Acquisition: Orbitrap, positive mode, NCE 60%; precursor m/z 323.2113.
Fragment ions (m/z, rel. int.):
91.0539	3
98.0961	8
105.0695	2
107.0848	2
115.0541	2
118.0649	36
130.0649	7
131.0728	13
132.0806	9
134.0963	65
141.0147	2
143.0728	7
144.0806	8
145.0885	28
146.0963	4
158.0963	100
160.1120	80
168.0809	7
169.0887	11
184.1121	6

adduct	[M+H]+
neutral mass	322.2045
precursor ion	C21H27N2O+
fragments	160.1120 C11H14N+; 158.0963 C11H12N+; 145.0885 C10H11N+; 134.0963 C9H12N+; 118.0649 C8H8N+
formula	C21H26N2O
rdbe	10
groups	alcohol; aniline nitrogen; benzene ring; indole
smiles	Cc1ccc(NCC(O)Cn2c(C)c(C)c3ccccc32)cc1C
